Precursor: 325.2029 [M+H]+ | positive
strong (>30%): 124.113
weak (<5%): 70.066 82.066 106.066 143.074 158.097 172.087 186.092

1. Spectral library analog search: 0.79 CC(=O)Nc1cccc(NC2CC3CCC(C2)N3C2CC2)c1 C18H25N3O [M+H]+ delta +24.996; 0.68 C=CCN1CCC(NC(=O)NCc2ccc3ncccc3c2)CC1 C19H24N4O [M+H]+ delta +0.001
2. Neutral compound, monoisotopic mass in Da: 324.1950
3. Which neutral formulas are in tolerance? C19H24N4O (+1.9 ppm), C9H22F2N10O (+3.1 ppm), C18H29ClN2O (-3.8 ppm), C16H30F2O2S (+6.7 ppm); 24 CHNOPSFCl formulas within 10 ppm
4. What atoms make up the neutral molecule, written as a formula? C19H24N4O
5. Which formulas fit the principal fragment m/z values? 124.113 C8H14N+
6. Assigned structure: O=C(Nc1ccc(Cn2cccn2)cc1)C(C1CC1)N1CCCC1
7. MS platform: Bruker timsTOF Pro 2
8. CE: 40 eV
9. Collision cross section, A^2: 190.1
